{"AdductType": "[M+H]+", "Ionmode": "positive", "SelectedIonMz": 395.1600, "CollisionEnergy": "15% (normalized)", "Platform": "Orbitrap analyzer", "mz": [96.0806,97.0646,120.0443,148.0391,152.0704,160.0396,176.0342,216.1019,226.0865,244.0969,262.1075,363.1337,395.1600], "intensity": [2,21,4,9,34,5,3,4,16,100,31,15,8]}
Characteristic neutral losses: CH4O (methanol) to 363.1337. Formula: C22H22N2O5. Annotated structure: COC(=O)c1ccc(NC(=O)CCCCCN2C(=O)c3ccccc3C2=O)cc1.
